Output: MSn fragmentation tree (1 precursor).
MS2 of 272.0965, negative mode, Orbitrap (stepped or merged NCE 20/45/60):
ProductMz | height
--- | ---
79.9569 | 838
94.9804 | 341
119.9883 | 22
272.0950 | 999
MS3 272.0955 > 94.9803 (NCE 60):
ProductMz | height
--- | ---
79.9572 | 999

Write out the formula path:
C12H18NO4S- -(C11H15NO)-> CH3O3S-
{"adduct": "[M-H]-", "formula": "C12H19NO4S", "smiles": "CCN(CC(O)CS(=O)(=O)O)c1cccc(C)c1", "name": "N-Ethyl-N-(2-hydroxy-3-sulfopropyl)-3-toluidine"}
